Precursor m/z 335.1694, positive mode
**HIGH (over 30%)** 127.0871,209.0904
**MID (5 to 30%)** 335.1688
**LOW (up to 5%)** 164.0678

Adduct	[M+H]+
Formula	C14H21F3N4O2
Precursor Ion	C14H22F3N4O2+
Groups	tertiary amine; urea; pyrrolidine; trifluoromethyl
Smiles	Cc1cc(CN(C)C(=O)NCC2CCN(CC(F)(F)F)C2)no1
Instrument	Bruker timsTOF Pro 2
Collision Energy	20 eV
Ccs	164.2
